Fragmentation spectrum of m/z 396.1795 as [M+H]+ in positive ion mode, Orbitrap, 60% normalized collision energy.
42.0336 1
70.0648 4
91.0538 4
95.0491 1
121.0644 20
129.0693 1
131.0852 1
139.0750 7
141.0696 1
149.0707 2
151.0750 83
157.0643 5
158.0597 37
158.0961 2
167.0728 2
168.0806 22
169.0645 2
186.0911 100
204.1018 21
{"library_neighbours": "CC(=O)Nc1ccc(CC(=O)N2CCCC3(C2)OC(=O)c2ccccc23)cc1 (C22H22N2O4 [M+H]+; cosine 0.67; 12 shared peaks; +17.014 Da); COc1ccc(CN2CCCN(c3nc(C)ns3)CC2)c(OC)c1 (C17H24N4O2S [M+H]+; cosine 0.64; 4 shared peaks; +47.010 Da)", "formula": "C23H25NO5", "fragments": "204.1018 C12H14NO2+; 186.0911 C12H12NO+; 168.0806 C12H10N+; 158.0597 C10H8NO+; 157.0643 C11H9O+; 151.0750 C9H11O2+; 139.0750 C8H11O2+; 121.0644 C8H9O+", "rdbe": "12", "smiles": "COc1ccc(CCC(=O)N2CCCC3(C2)OC(=O)c2ccccc23)c(OC)c1"}
